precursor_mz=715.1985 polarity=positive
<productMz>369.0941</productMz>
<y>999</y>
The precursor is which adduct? [2M+Na]+
Which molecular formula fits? C17H13F3N4O
Which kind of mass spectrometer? Bruker timsTOF Pro 2
Collision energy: 60 eV
Collision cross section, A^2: 259.4
